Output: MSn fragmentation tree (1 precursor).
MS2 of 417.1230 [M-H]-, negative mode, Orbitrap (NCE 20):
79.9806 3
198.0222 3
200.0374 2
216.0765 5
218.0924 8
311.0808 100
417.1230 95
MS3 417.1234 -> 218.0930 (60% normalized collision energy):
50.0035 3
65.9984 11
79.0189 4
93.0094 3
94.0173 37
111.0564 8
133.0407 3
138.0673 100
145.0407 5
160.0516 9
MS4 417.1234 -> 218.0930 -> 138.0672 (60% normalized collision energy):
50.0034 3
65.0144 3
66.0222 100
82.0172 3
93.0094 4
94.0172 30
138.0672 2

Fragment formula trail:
C19H21N4O5S- -(C8H9NO3S)-> C11H12N3O2- -(C5H4O)-> C6H8N3O-
Q: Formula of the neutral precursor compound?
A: C19H22N4O5S
Q: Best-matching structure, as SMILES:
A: COc1ccccc1CNS(=O)(=O)c1cc(-c2[nH]ncc2C(=O)N(C)C)oc1C
Q: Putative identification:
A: 5-(4-{[(2-METHOXYPHENYL)METHYL]SULFAMOYL}-5-METHYLFURAN-2-YL)-N,N-DIMETHYL-1H-PYRAZOLE-4-CARBOXAMIDE
